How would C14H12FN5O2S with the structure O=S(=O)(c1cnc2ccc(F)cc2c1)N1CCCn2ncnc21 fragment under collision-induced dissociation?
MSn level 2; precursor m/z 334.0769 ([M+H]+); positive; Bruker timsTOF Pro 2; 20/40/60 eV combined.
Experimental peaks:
{"peaks": [[82.041, 4], [96.056, 6], [97.064, 7], [109.051, 8, "C4H5N4+"], [123.067, 71], [124.075, 50], [147.048, 3], [334.078, 100, "C14H13FN5O2S+"]]}
